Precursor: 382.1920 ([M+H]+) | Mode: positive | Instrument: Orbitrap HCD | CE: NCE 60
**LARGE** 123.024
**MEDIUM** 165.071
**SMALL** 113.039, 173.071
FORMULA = C22H24FN3O2
PRECURSOR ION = C22H25FN3O2+
RDBE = 12
SMILES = O=C(CCCN1CCC(n2c(=O)[nH]c3ccccc32)CC1)c1ccc(F)cc1
NAME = Benperidol
